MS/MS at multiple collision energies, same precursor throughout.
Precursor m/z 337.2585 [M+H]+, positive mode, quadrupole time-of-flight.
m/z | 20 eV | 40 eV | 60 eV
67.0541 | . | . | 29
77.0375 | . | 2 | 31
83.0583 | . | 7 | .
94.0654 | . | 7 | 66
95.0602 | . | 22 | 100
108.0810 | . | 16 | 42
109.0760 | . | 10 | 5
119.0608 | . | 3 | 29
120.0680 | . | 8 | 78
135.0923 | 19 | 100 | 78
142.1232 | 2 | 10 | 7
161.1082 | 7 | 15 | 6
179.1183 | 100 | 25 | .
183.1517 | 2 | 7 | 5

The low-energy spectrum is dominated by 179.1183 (C10H15N2O+), the high-energy spectrum by 95.0602 (C5H7N2+).
Fragment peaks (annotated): 179.1183 C10H15N2O+; 161.1082 C10H13N2+; 142.1232 C8H16NO+; 135.0923 C8H11N2+; 120.0680 C7H8N2+; 119.0608 C7H7N2+; 108.0810 C7H10N+; 95.0602 C5H7N2+. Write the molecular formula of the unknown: C18H32N4O2. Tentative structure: Cn1cc(C2OCCCC2CNCCN2CCOC(C)(C)C2)cn1.
